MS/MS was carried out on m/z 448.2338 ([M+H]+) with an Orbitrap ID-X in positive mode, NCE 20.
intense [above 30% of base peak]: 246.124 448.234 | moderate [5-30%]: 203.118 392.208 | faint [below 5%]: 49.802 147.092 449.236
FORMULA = C25H29N5O3
FRAGMENTS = 392.208 C22H26N5O2+; 246.124 C13H16N3O2+; 203.118 C12H15N2O+
SMILES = CCC(=O)N1CCc2cc(N3CC(C(=O)N4CCN(c5ccccn5)CC4)CC3=O)ccc21
NAME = 1-(1-PROPANOYL-2,3-DIHYDRO-1H-INDOL-5-YL)-4-[4-(PYRIDIN-2-YL)PIPERAZINE-1-CARBONYL]PYRROLIDIN-2-ONE
